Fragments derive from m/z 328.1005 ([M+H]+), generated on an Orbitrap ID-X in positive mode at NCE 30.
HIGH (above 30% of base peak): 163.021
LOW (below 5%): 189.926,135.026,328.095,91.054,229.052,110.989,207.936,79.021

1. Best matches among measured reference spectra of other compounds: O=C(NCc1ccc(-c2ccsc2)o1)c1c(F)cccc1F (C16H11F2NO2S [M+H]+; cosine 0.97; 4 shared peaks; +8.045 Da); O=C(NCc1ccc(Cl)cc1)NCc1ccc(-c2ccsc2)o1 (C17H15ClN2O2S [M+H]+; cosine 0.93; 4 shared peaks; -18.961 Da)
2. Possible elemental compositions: C18H17NO3S (+0.9 ppm), C13H20F3NOS2 (-1.9 ppm), C18H15ClFN3 (-1.9 ppm), C8H18FN7O2S2 (-4.6 ppm); 33 CHNOPSFCl formulas within 5 ppm
3. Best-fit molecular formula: C18H17NO3S
4. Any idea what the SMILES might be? c1ccsc1-c1ccc(CNC(=O)COc2ccccc2C)o1
